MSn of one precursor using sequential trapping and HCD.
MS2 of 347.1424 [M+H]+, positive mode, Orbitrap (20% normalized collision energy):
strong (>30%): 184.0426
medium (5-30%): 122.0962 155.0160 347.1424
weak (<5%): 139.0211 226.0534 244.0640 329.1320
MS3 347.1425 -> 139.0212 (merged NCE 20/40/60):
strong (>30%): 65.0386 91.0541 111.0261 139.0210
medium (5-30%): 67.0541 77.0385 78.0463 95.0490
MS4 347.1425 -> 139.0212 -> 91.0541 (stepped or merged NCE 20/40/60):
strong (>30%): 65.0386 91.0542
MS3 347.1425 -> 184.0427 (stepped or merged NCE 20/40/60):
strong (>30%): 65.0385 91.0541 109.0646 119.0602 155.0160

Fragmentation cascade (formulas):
C18H23N2O3S+ -(C11H16N2O2)-> C7H7OS+ -(OS)-> C7H7+
C18H23N2O3S+ -(C10H13NO)-> C8H10NO2S+
MolecularFormula: C18H22N2O3S. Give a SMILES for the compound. Cc1ccc(S(=O)(=O)NCCC(=O)Nc2c(C)cccc2C)cc1.
